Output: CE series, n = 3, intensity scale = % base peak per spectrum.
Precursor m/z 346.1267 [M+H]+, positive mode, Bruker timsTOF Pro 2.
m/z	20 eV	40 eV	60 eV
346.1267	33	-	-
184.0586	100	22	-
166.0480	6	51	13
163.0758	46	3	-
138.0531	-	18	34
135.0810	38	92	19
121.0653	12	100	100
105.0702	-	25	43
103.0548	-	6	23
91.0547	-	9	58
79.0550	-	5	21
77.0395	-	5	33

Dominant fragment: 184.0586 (C6H9F3NO2+) at low energy, 121.0653 (C8H9O+) at high energy.
{"fragments": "184.0586 C6H9F3NO2+, 166.0480 C6H7F3NO+, 163.0758 C10H11O2+, 138.0531 C5H7F3N+, 121.0653 C8H9O+, 105.0702 C8H9+, 91.0547 C7H7+", "formula": "C16H18F3NO4", "smiles": "COc1cccc(CCC(=O)N2CC(C(=O)O)C(C(F)(F)F)C2)c1"}
